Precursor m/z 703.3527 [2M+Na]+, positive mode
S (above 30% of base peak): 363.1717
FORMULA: C17H28N2O3S
RDBE: 5
INSTRUMENT: Bruker timsTOF Pro 2
COLLISION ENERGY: 20 eV
CCS: 274.4
